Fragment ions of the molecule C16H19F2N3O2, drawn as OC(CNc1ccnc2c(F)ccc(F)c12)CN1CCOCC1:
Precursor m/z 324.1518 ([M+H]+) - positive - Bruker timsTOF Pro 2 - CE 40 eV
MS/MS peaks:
mz,intensity
100.0759,100
114.0918,3
130.0869,10
144.1026,78
166.0470,25
180.0500,4
181.0578,6
193.0576,46
195.0734,10
207.0735,5
219.0734,8
220.0808,7
223.0684,4
237.0842,42
306.1421,7
324.1520,5
Ion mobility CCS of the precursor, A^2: 175.1
